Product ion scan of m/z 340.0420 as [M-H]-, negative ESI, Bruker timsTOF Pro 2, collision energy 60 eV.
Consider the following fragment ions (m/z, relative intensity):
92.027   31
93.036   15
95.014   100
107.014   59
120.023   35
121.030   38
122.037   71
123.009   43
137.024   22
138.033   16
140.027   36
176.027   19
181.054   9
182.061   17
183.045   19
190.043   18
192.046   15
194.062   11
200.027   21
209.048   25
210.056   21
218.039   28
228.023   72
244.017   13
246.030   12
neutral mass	341.0489
precursor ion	C15H15ClNO4S-
fragments	140.027 C7H7ClN-; 121.030 C7H5O2-; 93.036 C6H5O-
formula	C15H16ClNO4S
rdbe	8
groups	methoxy; aniline nitrogen; sulfonamide; benzene ring; aryl chloride
smiles	COc1ccc(S(=O)(=O)Nc2ccc(Cl)cc2C)cc1OC
